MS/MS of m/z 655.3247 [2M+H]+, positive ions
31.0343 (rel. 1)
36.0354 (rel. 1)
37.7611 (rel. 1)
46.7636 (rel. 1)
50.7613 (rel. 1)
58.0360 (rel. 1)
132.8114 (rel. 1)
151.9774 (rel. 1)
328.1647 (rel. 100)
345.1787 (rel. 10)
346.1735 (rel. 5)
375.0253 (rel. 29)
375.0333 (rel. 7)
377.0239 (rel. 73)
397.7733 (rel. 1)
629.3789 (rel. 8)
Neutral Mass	327.1583
Formula	C18H21N3O3
Fragments	328.1647 C18H22N3O3+
Groups	carboxylic acid; amide; benzene ring; pyrazole
Smiles	CC1CCn2ncc(C(=O)NC(Cc3ccccc3)C(=O)O)c2C1
Instrument	Bruker timsTOF Pro 2
Collision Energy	20 eV
Ccs	245.0
